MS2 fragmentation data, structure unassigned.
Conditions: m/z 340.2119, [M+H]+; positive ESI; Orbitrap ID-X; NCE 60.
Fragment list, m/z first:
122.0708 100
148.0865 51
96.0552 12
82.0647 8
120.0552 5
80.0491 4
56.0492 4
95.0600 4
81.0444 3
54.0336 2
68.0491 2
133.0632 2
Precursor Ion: C19H26N5O+
Formula: C19H25N5O
Groups: amide, tertiary amine, aniline nitrogen, benzene ring, piperazine
Smiles: Cc1cc(C)c(NC(=O)CN2CCN(c3cccnn3)CC2)c(C)c1
